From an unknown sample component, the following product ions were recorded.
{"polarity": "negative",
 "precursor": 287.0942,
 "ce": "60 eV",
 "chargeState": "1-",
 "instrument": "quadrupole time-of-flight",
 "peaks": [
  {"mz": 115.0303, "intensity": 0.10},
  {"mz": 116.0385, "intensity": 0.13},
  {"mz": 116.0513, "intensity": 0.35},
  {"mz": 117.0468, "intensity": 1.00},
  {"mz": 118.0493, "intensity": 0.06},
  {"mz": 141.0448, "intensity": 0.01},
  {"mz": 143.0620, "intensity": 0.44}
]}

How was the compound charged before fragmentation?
[M-H]-
Chemical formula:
C17H12N4O
Enter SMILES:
O=C(Nc1cnc2ccccc2c1)c1ccc2[nH]cnc2c1
